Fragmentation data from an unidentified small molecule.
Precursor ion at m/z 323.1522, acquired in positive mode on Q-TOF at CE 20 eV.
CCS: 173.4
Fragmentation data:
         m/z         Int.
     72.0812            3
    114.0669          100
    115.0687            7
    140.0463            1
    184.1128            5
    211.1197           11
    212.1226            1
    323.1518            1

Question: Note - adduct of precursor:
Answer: [M+H]+
Question: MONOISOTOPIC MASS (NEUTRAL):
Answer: 322.1441
Question: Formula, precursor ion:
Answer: C15H20FN4O3+
Question: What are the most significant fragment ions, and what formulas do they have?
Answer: 184.1128 C10H15FNO+; 114.0669 C4H8N3O+
Question: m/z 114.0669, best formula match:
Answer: C4H8N3O+
Question: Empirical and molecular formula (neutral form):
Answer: C15H19FN4O3
Question: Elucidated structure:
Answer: CCC(CNC(=O)NCc1noc(C)n1)Oc1cccc(F)c1
Question: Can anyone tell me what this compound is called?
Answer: 1-[2-(3-fluorophenoxy)butyl]-3-[(5-methyl-1,2,4-oxadiazol-3-yl)methyl]urea
